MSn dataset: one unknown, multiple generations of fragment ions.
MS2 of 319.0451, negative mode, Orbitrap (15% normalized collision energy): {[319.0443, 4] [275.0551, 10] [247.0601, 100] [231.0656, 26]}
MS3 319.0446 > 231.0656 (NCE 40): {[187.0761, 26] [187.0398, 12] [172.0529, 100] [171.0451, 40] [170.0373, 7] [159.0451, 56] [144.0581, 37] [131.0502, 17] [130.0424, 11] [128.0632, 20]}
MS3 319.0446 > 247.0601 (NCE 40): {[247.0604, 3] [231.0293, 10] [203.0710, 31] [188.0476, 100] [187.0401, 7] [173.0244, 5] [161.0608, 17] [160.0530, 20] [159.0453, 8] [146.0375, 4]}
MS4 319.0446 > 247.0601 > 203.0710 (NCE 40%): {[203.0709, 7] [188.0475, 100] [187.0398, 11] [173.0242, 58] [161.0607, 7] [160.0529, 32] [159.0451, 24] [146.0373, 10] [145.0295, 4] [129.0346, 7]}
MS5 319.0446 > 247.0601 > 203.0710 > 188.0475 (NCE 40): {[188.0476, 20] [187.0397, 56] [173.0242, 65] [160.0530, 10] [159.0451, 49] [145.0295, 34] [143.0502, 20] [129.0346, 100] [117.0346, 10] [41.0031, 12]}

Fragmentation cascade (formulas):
C15H11O8- -(C2O4)-> C13H11O4-
C15H11O8- -(C2O3)-> C13H11O5- -(CO2)-> C12H11O3- -(CH3)-> C11H8O3-
Adduct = [M-H]-
Formula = C15H12O8
Smiles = o1c(C(=O)O)cc(C)c(-c2cc(OC)cc(O)c2C(=O)O)c1=O
Name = alternarian acid
